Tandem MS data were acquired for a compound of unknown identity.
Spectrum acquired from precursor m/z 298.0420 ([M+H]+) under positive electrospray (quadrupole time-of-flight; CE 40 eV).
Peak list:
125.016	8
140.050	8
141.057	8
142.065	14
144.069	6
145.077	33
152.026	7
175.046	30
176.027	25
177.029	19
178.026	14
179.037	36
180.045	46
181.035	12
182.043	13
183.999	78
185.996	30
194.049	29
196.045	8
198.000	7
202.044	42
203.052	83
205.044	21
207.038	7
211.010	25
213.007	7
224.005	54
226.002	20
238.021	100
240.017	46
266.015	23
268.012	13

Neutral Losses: CH4O (methanol) to 266.015, C3H6O2 (C3H6O2 (methyl acetate or propionic acid)) to 224.005
Formula: C12H12ClN3O2S
Smiles: COC(=O)CSc1nncn1-c1ccc(C)c(Cl)c1
